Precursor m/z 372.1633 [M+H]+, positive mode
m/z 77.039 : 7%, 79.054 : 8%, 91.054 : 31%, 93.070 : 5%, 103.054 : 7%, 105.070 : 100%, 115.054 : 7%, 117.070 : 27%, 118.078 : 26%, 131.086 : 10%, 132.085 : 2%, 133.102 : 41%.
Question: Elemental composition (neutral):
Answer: C21H25NO3S
Question: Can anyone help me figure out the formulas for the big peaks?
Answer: 133.102 C10H13+, 131.086 C10H11+, 118.078 C9H10+, 117.070 C9H9+, 105.070 C8H9+, 103.054 C8H7+, 91.054 C7H7+, 79.054 C6H7+
Question: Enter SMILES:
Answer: CC(C)c1ccc(CS(=O)(=O)CC(=O)N2CCc3ccccc3C2)cc1
Question: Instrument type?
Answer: Bruker timsTOF Pro 2
Question: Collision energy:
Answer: 60 eV
Question: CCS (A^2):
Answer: 183.7
